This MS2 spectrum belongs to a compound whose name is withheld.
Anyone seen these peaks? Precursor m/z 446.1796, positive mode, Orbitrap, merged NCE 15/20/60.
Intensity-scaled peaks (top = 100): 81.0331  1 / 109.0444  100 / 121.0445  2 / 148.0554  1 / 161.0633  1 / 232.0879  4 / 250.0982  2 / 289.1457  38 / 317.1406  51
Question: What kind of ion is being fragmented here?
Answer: [M+H]+
Question: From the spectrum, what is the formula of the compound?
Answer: C22H22F3N5O2
Question: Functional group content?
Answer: amide, benzene ring, aryl fluoride
Question: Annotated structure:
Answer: CCc1c(C(=O)N(CC)CC(=O)Nc2c(F)cccc2F)nnn1Cc1ccc(F)cc1
